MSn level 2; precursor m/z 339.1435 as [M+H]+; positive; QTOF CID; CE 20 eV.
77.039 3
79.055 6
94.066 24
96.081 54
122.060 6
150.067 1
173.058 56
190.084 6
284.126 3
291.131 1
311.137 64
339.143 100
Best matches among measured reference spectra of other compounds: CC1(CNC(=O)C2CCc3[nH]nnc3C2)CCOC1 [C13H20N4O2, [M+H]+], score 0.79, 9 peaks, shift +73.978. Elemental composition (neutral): C16H17F3N4O. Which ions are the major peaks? 190.084 C9H11F3N+; 173.058 C9H8F3+. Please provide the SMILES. Cc1cccc(C(NC(=O)C2CCc3[nH]nnc3C2)C(F)(F)F)c1.
